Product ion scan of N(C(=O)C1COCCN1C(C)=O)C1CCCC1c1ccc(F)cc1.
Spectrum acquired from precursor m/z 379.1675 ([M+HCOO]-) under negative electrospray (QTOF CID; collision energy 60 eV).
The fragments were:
82.031 7
109.045 13 "C7H6F-"
129.065 35 "C5H9N2O2-"
154.050 13 "C7H8NO3-"
169.098 9 "C8H13N2O2-"
176.087 81 "C11H11FN-"
178.101 7
195.080 12 "C14H11O-"
202.105 11
206.098 11
261.144 15
291.152 100 "C16H20FN2O2-"
CCS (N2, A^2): 183.5
